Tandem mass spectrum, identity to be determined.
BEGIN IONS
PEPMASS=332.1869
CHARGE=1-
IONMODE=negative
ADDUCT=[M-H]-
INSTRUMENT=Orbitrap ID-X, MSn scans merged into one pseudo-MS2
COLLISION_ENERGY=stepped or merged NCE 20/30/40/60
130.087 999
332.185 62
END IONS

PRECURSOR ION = C19H26NO4-
FORMULA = C19H27NO4
SMILES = CC(C)CC(NC(=O)Cc1ccc2c(c1)CCC(C)(C)O2)C(=O)O
